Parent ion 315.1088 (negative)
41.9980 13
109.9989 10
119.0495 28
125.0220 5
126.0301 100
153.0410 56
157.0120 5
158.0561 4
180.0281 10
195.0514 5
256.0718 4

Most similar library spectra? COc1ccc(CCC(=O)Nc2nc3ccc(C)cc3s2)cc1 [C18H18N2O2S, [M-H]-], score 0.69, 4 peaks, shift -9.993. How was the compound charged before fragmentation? [M-H]-. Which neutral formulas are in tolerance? C9H17N8O3P (-0.1 ppm), C10H17ClN8O2 (-0.7 ppm), C10H16F4N4O3 (+0.7 ppm), C10H25ClN4OS2 (+0.8 ppm), C15H16N4O4 (-3.4 ppm); 23 CHNOPSFCl formulas within 5 ppm. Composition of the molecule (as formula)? C15H16N4O4. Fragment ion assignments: 256.0718 C13H10N3O3-, 195.0514 C7H7N4O3-, 180.0281 C6H4N4O3-, 153.0410 C5H5N4O2-, 126.0301 C4H4N3O2-, 125.0220 C4H3N3O2-, 119.0495 C8H7O-, 41.9980 CNO-. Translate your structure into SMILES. COc1nc(CNC(=O)c2ccc(C(C)=O)cc2)nc(OC)n1. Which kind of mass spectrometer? Orbitrap ID-X. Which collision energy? 60% (normalized).
